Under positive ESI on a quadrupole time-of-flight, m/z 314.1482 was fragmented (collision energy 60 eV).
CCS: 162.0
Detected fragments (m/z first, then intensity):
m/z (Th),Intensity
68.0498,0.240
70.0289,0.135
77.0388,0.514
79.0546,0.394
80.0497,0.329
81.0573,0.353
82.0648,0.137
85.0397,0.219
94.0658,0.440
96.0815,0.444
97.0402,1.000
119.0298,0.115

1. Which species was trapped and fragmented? [M+H]+
2. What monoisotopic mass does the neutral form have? 313.1402
3. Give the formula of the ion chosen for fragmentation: C15H19F3N3O+
4. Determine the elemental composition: C15H18F3N3O
5. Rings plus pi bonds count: 7
6. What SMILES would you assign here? NC12CCC1CN(C(=O)NCCc1cc(F)c(F)c(F)c1)C2
7. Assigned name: rac-(1R,5S)-1-amino-N-[2-(3,4,5-trifluorophenyl)ethyl]-3-azabicyclo[3.2.0]heptane-3-carboxamide
